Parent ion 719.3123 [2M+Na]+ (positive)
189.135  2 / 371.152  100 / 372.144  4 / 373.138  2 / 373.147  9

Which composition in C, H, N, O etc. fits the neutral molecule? C17H24N4O2S
Degrees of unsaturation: 8
What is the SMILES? Cc1cnn(CC2CN(CC(=O)N(C)Cc3cccs3)CCO2)c1
Instrument: Bruker timsTOF Pro 2
Which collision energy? 40 eV
CCS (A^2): 256.8
